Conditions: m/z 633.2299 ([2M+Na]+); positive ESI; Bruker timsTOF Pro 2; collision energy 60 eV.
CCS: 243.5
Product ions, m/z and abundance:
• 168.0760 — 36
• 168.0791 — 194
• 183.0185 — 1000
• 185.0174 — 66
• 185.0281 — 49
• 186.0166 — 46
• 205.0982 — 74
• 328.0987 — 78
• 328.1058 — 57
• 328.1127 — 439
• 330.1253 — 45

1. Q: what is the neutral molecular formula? C15H19N3O2S
2. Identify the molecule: N,N-dimethyl-2-{[5-(2-phenylpropyl)-1,3,4-oxadiazol-2-yl]sulfanyl}acetamide
3. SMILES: O=C(CSc1nnc(CC(C)c2ccccc2)o1)N(C)C
